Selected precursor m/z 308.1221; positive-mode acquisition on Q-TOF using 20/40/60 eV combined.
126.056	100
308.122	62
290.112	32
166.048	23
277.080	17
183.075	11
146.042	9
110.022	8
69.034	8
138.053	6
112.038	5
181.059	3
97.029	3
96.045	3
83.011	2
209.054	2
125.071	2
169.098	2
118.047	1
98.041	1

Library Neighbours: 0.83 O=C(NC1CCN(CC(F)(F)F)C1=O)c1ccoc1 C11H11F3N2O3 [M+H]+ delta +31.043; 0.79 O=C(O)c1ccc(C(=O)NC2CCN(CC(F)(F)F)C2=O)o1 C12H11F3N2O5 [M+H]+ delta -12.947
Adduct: [M+H]+
Neutral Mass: 307.1144
Formula: C12H16F3N3O3
Fragments: 290.112 C12H15F3N3O2+, 277.080 C11H12F3N2O3+, 183.075 C6H10F3N2O+, 166.048 C6H7F3NO+, 138.053 C5H7F3N+, 112.038 C5H6NO2+, 110.022 C3H3F3N+, 69.034 C4H5O+
Smiles: CNC(=O)C1(C(=O)NC2CCN(CC(F)(F)F)C2=O)CC1
Name: N'1-methyl-N1-[2-oxo-1-(2,2,2-trifluoroethyl)pyrrolidin-3-yl]cyclopropane-1,1-dicarboxamide
